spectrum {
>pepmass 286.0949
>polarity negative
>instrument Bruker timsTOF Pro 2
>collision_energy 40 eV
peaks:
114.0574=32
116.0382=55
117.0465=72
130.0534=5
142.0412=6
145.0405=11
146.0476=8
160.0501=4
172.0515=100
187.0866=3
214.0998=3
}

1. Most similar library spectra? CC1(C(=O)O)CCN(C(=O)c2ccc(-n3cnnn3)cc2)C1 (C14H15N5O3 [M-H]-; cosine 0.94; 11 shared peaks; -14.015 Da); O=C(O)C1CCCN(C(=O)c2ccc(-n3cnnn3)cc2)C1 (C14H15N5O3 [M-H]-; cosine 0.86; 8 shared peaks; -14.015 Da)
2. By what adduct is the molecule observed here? [M-H]-
3. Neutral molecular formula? C13H13N5O3
4. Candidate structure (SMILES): O=C(O)C1CCN(C(=O)c2ccc(-n3cnnn3)cc2)C1
